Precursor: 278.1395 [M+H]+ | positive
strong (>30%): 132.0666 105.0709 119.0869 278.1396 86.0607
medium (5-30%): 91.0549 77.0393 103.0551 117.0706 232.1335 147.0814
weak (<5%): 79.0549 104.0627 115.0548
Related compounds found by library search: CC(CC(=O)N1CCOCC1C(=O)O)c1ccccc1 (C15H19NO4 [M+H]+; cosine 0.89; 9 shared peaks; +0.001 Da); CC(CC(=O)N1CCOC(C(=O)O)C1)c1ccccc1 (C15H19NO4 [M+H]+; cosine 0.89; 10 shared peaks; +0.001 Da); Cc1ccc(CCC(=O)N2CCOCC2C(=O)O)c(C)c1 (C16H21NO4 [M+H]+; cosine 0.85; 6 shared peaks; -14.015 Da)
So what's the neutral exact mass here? 277.1314
Formula: C15H19NO4
From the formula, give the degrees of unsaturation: 7
SMILES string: Cc1ccccc1CCC(=O)N1CCOC(C(=O)O)C1
Proper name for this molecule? 4-[3-(2-methylphenyl)propanoyl]morpholine-2-carboxylic acid
Instrument: Bruker timsTOF Pro 2
Collision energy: 20/40/60 eV combined
Collision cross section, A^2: 159.6
